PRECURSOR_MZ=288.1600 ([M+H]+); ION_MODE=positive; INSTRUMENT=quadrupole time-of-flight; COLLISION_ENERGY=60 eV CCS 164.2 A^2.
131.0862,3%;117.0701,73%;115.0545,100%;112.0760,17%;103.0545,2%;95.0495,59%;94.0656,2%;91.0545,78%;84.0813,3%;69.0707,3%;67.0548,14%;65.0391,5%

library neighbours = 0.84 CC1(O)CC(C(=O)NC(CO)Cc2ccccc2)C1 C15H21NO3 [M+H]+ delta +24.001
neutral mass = 287.1521
candidate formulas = C10H21N7OS (-0.4 ppm), C17H21NO3 (+2.0 ppm), C7H19F2N7O3 (+3.4 ppm), C14H25NO3S (-9.7 ppm); 16 CHNOPSFCl formulas within 10 ppm
formula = C17H21NO3
rdbe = 8
smiles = O=C(O)C1CCCC1NC(=O)CC(C=C)c1ccccc1
